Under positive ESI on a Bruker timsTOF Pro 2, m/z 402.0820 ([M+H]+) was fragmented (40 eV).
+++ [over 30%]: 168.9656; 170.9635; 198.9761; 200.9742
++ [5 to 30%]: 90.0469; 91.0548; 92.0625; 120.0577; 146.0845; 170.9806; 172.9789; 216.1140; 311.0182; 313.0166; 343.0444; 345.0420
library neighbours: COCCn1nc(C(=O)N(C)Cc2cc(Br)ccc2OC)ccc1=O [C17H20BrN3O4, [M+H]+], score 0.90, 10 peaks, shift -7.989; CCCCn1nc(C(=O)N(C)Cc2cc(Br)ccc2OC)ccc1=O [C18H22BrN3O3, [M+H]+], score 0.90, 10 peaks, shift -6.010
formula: C19H20BrN3O2
fragments: 216.1140 C12H14N3O+, 198.9761 C8H8BrO+, 170.9806 C7H8Br+, 168.9656 C7H6Br+, 146.0845 C9H10N2+, 92.0625 C7H8+, 91.0548 C7H7+, 90.0469 C7H6+
diagnostic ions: 91.0548 = benzyl/tropylium
groups: methoxy, tertiary amine, benzene ring, pyridine, pyrimidine, aryl bromide
smiles: COc1ccc(Br)cc1CN(C)Cc1cc(=O)n2cc(C)ccc2n1
